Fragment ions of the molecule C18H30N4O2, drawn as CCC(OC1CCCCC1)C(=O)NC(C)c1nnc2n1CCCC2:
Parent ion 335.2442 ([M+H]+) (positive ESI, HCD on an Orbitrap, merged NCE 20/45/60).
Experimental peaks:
HIGH (> 30 %): 124.087; 150.103; 167.129; 335.244
MID (5–30 %): 55.054; 81.045; 83.085; 123.091; 151.050; 151.110; 193.109; 207.161; 253.166
LOW (≤ 5 %): 59.049; 84.081; 99.055; 126.066; 177.114; 185.165; 222.160
